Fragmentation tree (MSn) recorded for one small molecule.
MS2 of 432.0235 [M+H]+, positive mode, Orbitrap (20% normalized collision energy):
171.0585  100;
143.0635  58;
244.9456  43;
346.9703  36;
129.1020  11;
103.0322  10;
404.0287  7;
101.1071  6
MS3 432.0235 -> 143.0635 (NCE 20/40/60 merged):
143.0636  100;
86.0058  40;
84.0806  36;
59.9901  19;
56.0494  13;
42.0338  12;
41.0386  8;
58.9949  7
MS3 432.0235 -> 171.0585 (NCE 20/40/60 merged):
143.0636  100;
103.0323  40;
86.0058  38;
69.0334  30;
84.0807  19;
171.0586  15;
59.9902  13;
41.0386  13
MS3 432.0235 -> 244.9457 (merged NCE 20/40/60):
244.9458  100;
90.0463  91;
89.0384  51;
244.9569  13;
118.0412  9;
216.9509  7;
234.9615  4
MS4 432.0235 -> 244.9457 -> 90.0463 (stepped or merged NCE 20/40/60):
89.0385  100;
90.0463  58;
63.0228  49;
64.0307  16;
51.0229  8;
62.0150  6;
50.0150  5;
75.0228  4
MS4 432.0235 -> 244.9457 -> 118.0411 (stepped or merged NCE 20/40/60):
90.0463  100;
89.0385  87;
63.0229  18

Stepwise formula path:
C15H19IN3O2S+ -(C9H8INO2)-> C6H11N2S+
C15H19IN3O2S+ -(C8H8INO)-> C7H11N2OS+
C15H19IN3O2S+ -(C7H13N3OS)-> C8H6IO+ -(CIO)-> C7H6+
C15H19IN3O2S+ -(C7H13N3OS)-> C8H6IO+ -(I)-> C8H6O+
Which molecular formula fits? C15H18IN3O2S. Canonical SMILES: CCC1C(=O)NCCN1C(=S)NC(=O)c1ccc(C)c(I)c1. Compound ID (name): N-(2-ethyl-3-oxopiperazine-1-carbonothioyl)-3-iodo-4-methylbenzamide.
